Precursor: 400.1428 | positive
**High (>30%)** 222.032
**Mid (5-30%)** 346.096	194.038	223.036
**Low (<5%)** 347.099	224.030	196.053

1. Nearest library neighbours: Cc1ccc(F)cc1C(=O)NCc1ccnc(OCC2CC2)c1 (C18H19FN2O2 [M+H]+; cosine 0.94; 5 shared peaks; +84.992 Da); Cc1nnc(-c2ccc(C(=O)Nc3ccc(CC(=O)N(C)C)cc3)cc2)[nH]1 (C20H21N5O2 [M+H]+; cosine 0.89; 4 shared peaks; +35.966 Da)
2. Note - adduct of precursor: [M+H]+
3. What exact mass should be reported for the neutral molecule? 399.1350
4. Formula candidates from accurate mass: C12H15F6N9 (+0.2 ppm), C21H22ClN3O3 (+1.4 ppm), C9H22ClF4N9S (+2.9 ppm), C18H22FNO8 (+6.5 ppm), C9H19F6N9S (-8.3 ppm); 135 CHNOPSFCl formulas within 10 ppm
5. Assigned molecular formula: C21H22ClN3O3
6. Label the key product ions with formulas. 346.096 C17H17ClN3O3+, 222.032 C11H9ClNO2+, 194.038 C10H9ClNO+
7. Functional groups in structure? amide, lactam, benzene ring, pyridine, aryl chloride
8. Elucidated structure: O=C(NCc1ccnc(OCC2CC2)c1)c1cc(N2CCCC2=O)ccc1Cl
9. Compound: 2-chloro-N-{[2-(cyclopropylmethoxy)pyridin-4-yl]methyl}-5-(2-oxopyrrolidin-1-yl)benzamide
10. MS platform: Bruker timsTOF Pro 2
11. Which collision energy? 40 eV
12. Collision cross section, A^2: 196.3
